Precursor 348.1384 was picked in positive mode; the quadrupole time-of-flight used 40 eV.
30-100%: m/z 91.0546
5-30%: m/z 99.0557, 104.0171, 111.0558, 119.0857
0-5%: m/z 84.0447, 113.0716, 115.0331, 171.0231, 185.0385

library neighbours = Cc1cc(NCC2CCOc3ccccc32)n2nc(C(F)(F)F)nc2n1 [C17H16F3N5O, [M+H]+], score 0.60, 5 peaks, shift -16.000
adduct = [M+H]+
neutral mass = 347.1304
candidate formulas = C17H21N3O3S (+2.2 ppm), C15H23F2N3S2 (+2.8 ppm), C18H22NO4P (+7.1 ppm); 72 CHNOPSFCl formulas within 10 ppm
formula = C17H21N3O3S
rdbe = 9
groups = amide, thioether, benzene ring
name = 2-({[(5-methyl-1,2-oxazol-3-yl)carbamoyl]methyl}sulfanyl)-N-(1-phenylpropyl)acetamide
smiles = CCC(NC(=O)CSCC(=O)Nc1cc(C)on1)c1ccccc1
